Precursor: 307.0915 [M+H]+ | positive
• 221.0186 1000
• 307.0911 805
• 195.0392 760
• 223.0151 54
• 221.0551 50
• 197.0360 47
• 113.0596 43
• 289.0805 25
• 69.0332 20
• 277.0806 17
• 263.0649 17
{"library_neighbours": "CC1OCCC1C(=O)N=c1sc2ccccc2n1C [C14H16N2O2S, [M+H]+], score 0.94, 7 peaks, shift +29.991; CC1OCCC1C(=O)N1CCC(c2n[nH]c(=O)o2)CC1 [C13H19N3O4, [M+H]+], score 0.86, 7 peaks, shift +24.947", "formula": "C15H15FN2O2S", "groups": "amide, benzene ring, thiazole, aryl fluoride", "smiles": "CC1OCCC1C(=O)Nc1ncc(-c2ccc(F)cc2)s1", "name": "N-[5-(4-fluorophenyl)-1,3-thiazol-2-yl]-2-methyloxolane-3-carboxamide", "instrument": "Bruker timsTOF Pro 2", "collision_energy": "20 eV", "ccs": "170.1"}
